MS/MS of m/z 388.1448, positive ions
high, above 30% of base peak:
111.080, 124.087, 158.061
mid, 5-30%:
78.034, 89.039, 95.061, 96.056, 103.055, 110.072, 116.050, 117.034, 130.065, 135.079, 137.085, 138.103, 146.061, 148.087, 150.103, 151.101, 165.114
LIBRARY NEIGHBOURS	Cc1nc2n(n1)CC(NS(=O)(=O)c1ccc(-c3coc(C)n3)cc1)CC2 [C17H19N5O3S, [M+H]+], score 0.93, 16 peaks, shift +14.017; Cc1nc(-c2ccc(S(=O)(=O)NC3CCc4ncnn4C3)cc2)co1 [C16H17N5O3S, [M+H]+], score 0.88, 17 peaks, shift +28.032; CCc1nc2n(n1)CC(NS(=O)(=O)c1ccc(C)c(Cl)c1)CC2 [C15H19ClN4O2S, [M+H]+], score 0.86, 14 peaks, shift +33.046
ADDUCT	[M+H]+
FORMULA	C18H21N5O3S
PRECURSOR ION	C18H22N5O3S+
RDBE	11
SMILES	CCc1nc2n(n1)CC(NS(=O)(=O)c1ccc(-c3coc(C)n3)cc1)CC2
INSTRUMENT	Bruker timsTOF Pro 2
COLLISION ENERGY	60 eV
CCS	194.5
